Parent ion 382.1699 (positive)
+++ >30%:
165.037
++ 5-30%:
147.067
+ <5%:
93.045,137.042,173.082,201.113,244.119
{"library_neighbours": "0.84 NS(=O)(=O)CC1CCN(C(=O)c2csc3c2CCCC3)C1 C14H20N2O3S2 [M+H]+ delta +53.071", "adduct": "[M+H]+", "formula": "C20H23N5OS", "smiles": "O=C(NC1CCN(c2nnc3ccccn23)CC1)c1cc2c(s1)CCCC2", "name": "N-(1-{[1,2,4]TRIAZOLO[4,3-A]PYRIDIN-3-YL}PIPERIDIN-4-YL)-4,5,6,7-TETRAHYDRO-1-BENZOTHIOPHENE-2-CARBOXAMIDE", "instrument": "Orbitrap ID-X", "collision_energy": "60% (normalized)"}
